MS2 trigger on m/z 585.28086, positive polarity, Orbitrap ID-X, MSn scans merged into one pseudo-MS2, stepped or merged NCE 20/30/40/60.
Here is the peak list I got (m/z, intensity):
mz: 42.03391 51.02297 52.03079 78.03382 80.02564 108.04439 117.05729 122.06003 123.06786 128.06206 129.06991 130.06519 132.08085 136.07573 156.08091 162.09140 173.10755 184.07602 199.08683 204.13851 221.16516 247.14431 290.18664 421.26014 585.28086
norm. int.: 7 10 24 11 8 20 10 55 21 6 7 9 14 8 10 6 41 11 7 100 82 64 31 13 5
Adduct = [M+H]+
Formula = C32H36N6O5
Fragments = 247.14431 C14H19N2O2+; 221.16516 C13H21N2O+; 204.13851 C13H18NO+; 173.10755 C11H13N2+; 122.06003 C7H8NO+
Rdbe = 18
Smiles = COc1ccc(C2(CNC(=O)C(C)(Cc3c[nH]c4ccccc34)NC(=O)Nc3ccc([N+](=O)[O-])cc3)CCCCC2)nc1
